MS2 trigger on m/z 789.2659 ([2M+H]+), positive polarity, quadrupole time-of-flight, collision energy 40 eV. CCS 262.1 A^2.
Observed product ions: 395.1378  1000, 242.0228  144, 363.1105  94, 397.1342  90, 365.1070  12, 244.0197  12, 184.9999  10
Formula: C19H23ClN2O5
Groups: amide, methoxy, benzene ring, pyrrolidine, aryl chloride
Smiles: C12C3CC(CC3CN1C(=O)c1cc(Cl)c(OCC(N)=O)c(OC)c1)C2OC
